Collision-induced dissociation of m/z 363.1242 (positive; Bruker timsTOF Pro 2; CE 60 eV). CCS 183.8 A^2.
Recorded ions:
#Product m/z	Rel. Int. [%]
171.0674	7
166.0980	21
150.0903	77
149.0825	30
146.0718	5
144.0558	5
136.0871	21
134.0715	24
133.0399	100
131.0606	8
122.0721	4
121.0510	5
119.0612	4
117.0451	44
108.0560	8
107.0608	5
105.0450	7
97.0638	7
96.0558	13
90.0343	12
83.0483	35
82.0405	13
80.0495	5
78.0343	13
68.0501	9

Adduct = [M+H]+
Neutral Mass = 362.1161
Precursor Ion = C15H19N6O3S+
Fragments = 166.0980 C8H12N3O+, 149.0825 C7H9N4+, 134.0715 C7H8N3+, 133.0399 C7H5N2O+, 117.0451 C7H5N2+
Formula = C15H18N6O3S
Rdbe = 10
Groups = methoxy, sulfonamide, pyridine
Smiles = O=S(=O)(NC1CCCn2nc(COC)nc21)c1c[nH]c2ncccc12
